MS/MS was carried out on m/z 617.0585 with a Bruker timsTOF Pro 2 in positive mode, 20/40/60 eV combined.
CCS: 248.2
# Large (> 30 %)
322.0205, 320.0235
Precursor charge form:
[2M+Na]+
Molecular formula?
C12H12ClN3O2S
How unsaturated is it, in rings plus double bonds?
8
